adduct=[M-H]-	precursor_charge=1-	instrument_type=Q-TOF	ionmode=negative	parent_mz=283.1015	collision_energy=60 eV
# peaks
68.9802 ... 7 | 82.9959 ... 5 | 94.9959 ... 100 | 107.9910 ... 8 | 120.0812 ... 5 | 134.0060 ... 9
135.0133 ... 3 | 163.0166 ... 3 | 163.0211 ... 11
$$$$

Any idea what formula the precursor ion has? C15H15N4S-. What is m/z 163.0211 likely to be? C7H5N3S-. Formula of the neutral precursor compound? C15H16N4S. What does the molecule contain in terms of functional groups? aniline nitrogen, benzene ring, thiophene. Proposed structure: C(Nc1cc(C)ccc1C)c1nc(-c2cccs2)n[nH]1.
